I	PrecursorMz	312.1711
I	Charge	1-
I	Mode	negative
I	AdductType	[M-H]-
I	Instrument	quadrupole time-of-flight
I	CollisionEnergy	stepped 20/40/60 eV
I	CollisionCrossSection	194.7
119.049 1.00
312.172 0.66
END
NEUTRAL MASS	313.1790
FORMULA	C18H23N3O2
SMILES	COCc1nc(C)cc(N2CCC(c3ccc(O)cc3)CC2)n1
